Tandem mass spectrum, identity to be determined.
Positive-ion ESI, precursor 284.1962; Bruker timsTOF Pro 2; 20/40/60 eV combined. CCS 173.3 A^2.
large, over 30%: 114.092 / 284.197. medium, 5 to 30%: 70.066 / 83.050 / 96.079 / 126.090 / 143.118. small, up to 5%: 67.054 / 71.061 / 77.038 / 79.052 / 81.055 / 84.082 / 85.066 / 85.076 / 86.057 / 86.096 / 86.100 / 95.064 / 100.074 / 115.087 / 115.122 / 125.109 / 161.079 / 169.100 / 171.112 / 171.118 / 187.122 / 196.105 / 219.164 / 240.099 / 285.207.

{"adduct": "[M+H]+", "formula": "C14H25N3O3", "smiles": "CN1CCN(C(=O)CNCC2CCCO2)C(C)(C)C1=O", "name": "1,3,3-trimethyl-4-(2-{[(oxolan-2-yl)methyl]amino}acetyl)piperazin-2-one"}
